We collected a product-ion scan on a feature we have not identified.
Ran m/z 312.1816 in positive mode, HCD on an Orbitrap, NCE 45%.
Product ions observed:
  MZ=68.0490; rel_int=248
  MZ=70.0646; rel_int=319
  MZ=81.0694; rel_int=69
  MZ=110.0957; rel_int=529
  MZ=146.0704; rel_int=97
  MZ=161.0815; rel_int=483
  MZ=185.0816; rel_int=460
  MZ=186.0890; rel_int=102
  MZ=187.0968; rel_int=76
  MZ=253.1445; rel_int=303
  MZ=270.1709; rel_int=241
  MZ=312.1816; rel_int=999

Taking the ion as [M+H]+, the neutral mass is 312.1816 - 1.0073 = 311.1743 Da.
Entry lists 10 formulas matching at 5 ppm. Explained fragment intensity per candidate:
C17H21N5O -0.9 ppm, 100%
C9H25N7O3S +1.2 ppm, 80%
C9H23ClFN9 -1.8 ppm, 58%
C12H21F4N5 +3.3 ppm, 62%
C14H22FN5O2 -4.6 ppm, 78%
C17H21N5O is favoured by the fragmentation data (-0.9 ppm; RDBE 10).
Assigned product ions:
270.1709 C15H20N5+, loss of ketene (C2H2O)
253.1445 C15H17N4+, loss of C2H5NO
186.0890 C10H10N4+, loss of C7H12NO
185.0816 C10H9N4+, loss of C7H13NO
161.0815 C8H9N4+, loss of C9H13NO
146.0704 C8H8N3+, loss of C9H14N2O
110.0957 C7H12N+, loss of C10H10N4O
70.0646 C4H8N+, loss of C13H14N4O; pyrrolinium (proline/pyrrolidine immonium)
68.0490 C4H6N+, loss of C13H16N4O
Which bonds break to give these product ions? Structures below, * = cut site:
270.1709 *N1CC2CC(C)N(c3nc(C)nc4cnccc34)C2C1
253.1445 *CC1CC(C)N(c2nc(C)nc3cnccc23)C1C*
186.0890 *C(C)N(*)c1nc(C)nc2cnccc12
185.0816 *C(C)N(*)c1nc(C)nc2cnccc12
Identified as CC(=O)N1CC2CC(C)N(c3nc(C)nc4cnccc34)C2C1 (molecular formula C17H21N5O).
